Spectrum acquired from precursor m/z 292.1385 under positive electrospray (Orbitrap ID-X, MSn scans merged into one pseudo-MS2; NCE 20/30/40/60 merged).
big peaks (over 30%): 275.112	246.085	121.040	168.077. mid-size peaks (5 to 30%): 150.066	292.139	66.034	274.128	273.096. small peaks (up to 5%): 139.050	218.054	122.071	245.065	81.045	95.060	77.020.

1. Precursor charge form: [M+H]+
2. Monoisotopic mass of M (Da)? 291.1307
3. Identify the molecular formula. C11H16F3N5O
4. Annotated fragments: 275.112 C11H14F3N4O+; 246.085 C10H11F3N3O+; 121.040 C6H5N2O+
5. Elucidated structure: NCCC(NC(=O)c1n[nH]c2c1CNCC2)C(F)(F)F
